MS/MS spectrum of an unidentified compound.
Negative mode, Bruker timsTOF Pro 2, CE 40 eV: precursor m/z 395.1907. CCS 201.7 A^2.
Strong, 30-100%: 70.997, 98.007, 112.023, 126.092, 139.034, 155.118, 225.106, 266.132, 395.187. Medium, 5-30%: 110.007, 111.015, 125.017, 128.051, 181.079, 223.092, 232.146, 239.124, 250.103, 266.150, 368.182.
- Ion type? [M-H]-
- Which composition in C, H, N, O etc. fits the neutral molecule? C22H28N4OS
- Structure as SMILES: Cc1ncsc1CN(C)CC1CCN(C(=O)CCc2c[nH]c3ccccc23)C1
